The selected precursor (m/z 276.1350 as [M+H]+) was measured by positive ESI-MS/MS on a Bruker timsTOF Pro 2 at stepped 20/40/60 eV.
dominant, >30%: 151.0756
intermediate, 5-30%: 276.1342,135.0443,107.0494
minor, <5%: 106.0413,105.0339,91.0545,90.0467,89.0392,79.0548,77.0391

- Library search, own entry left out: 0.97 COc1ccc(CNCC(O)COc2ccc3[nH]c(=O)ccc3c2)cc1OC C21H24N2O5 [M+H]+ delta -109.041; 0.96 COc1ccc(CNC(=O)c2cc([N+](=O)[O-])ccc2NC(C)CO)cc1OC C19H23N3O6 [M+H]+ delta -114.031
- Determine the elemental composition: C14H17N3O3
- Product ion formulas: 151.0756 C9H11O2+; 135.0443 C8H7O2+; 107.0494 C7H7O+; 106.0413 C5H4N3+; 105.0339 C7H5O+; 91.0545 C7H7+; 90.0467 C7H6+; 77.0391 C6H5+
- Groups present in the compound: methoxy; benzene ring; pyrimidine
- Name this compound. 6-{[(3,4-dimethoxyphenyl)methyl](methyl)amino}pyrimidin-4-ol
- What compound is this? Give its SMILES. COc1ccc(CN(C)c2cc(O)ncn2)cc1OC
